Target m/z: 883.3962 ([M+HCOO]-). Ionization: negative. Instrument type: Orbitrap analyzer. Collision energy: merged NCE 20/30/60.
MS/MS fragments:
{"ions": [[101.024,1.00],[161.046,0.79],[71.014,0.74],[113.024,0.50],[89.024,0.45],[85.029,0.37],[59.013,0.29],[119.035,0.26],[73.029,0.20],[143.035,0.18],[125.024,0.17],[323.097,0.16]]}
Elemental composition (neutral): C42H62O17
Assign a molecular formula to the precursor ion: C43H63O19-
Interpreted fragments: 161.046 C6H9O5-; 113.024 C5H5O3-; 101.024 C4H5O3-; 89.024 C3H5O3-; 71.014 C3H3O2-
Inferred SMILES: COC1CC(OC2CCC3(C)C(CCC45OC46CC=C(C4=CC(=O)OC4)C6(C)CCC35)C2)OC(C)C1OC1OC(COC2OC(CO)C(O)C(O)C2O)C(O)C(O)C1O
Substance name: Dehydroadynerigenin beta-neritrioside
Reported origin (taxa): Nerium oleander
